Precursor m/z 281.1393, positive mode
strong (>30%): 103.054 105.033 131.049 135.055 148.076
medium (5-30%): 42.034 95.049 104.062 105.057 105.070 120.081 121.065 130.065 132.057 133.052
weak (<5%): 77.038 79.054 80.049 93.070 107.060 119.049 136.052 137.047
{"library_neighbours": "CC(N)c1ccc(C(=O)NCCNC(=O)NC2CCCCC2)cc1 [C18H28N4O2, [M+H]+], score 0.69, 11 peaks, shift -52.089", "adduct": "[M+H]+", "formula": "C16H16N4O", "smiles": "CC(N)c1ccc(C(=O)Nc2ccnc3[nH]ccc23)cc1", "instrument": "Orbitrap ID-X", "collision_energy": "60% (normalized)"}
